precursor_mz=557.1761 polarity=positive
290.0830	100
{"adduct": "[2M+Na]+", "formula": "C13H17NO3S", "fragments": "290.0830 C13H17NNaO3S+", "instrument": "Bruker timsTOF Pro 2", "collision_energy": "20/40/60 eV combined", "ccs": "222.2"}
